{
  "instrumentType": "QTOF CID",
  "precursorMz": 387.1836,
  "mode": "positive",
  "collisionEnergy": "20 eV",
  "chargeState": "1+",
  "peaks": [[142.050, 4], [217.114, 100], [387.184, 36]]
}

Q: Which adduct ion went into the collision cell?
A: [M+H]+
Q: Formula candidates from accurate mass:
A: C12H30N6O4S2 (-1.7 ppm), C20H23FN4O3 (+2.3 ppm), C20H31FO2S2 (+3.6 ppm), C13H20F2N10O2 (+6.3 ppm); 94 CHNOPSFCl formulas within 10 ppm
Q: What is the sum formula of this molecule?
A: C20H23FN4O3
Q: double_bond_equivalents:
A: 11
Q: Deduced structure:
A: CC1(C)CN(C(=O)CN2CCOCC2=O)C1c1nccn1-c1cccc(F)c1
